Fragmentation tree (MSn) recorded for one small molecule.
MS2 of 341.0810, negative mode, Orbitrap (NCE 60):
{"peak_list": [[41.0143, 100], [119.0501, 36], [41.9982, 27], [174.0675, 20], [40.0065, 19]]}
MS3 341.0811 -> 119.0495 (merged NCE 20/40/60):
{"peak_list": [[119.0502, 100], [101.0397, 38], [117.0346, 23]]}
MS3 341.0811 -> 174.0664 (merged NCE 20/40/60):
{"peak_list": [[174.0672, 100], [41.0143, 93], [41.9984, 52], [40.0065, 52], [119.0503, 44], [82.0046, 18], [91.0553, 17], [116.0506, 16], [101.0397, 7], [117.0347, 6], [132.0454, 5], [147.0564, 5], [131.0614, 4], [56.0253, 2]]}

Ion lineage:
C17H14ClN4O2- -(C9H7ClN4O)-> C8H7O-
C17H14ClN4O2- -(C8H6ClNO)-> C9H8N3O-
Adduct	[M-H]-
Formula	C17H15ClN4O2
Smiles	O=C(NCc1ccc(Cl)cc1)Nc1nnc(Cc2ccccc2)o1
